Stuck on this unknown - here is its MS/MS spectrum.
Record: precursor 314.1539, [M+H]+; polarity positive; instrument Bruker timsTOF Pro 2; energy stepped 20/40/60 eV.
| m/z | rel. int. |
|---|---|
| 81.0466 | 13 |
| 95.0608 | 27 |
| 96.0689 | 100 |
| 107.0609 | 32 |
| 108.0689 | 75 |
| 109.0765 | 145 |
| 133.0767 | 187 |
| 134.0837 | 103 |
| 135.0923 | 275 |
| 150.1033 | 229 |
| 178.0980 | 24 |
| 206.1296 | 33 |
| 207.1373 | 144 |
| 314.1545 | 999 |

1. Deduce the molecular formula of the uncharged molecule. C14H23N3O3S
2. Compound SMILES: CCCS(=O)(=O)C(C)C(=O)NC1CCc2nc(C)cn2C1
